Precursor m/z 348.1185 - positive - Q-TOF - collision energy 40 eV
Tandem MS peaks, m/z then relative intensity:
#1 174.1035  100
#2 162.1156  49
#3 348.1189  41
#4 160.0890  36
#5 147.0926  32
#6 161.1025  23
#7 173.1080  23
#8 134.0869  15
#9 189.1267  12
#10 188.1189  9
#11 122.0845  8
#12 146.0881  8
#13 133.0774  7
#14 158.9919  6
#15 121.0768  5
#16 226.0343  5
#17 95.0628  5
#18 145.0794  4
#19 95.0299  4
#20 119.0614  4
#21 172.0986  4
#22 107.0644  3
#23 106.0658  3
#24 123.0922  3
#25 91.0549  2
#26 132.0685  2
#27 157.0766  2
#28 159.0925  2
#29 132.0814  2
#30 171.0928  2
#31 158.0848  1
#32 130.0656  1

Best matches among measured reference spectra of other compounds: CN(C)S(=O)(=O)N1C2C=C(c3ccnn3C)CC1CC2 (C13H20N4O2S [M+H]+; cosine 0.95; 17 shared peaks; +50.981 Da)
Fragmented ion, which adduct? [M+H]+
Formula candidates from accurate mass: C17H18FN3O2S (+2.4 ppm), C13H18FN3O7 (-4.8 ppm), C10H19F2N3O8 (-8.1 ppm), C11H23ClFN3O4S (+8.8 ppm), C22H18FNS (-9.1 ppm); 77 CHNOPSFCl formulas within 10 ppm
What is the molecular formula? C17H18FN3O2S
How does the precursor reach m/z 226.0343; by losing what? C7H10N2
What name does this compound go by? 8-(3-fluorobenzenesulfonyl)-3-(1-methyl-1H-pyrazol-5-yl)-8-azabicyclo[3.2.1]oct-2-ene
What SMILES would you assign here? Cn1nccc1C1=CC2CCC(C1)N2S(=O)(=O)c1cccc(F)c1
